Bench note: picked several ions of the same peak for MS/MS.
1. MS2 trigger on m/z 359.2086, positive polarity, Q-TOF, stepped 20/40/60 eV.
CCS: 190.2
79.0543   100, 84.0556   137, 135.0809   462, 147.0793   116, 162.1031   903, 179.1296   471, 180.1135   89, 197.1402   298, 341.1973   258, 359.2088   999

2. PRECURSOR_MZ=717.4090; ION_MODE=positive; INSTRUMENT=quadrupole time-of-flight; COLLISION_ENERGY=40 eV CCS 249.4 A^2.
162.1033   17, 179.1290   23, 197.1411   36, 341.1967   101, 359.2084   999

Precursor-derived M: 358.2013 from 359.2086 as [M+H]+, 358.2009 from 717.4090 as [2M+H]+.
FORMULA	C19H26N4O3
FRAGMENTS	from the [M+H]+ precursor, 341.1973 C19H25N4O2+; 197.1402 C9H17N4O+; 179.1296 C9H15N4+; 162.1031 C9H12N3+; 135.0809 C9H11O+
SMILES	COc1cc(CC(=O)NCC2CC(c3nncn3C)CC2O)ccc1C
